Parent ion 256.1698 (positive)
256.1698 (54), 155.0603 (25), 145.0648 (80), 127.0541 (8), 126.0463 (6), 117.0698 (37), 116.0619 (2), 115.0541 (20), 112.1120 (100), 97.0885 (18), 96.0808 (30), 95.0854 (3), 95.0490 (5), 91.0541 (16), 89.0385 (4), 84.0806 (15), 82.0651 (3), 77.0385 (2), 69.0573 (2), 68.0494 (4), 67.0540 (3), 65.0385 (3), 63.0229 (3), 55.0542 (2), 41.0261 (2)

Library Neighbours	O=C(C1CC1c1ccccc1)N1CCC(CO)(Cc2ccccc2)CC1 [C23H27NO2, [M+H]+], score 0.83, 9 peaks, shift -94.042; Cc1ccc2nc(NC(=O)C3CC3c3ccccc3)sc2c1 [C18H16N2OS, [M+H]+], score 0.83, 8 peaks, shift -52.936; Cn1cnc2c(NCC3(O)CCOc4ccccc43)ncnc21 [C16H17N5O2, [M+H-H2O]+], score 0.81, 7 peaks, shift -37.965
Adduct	[M+H-H2O]+
Neutral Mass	273.1729
Formula	C17H23NO2
Precursor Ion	C17H22NO+
Diagnostic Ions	91.0541 = benzyl/tropylium
Rdbe	7
Groups	amide, alcohol, benzene ring, pyrrolidine
Smiles	CC(C)(O)C1CCCN1C(=O)C1CC1c1ccccc1
Instrument	Orbitrap ID-X, MSn scans merged into one pseudo-MS2
Collision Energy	NCE 20/30/40/60 merged
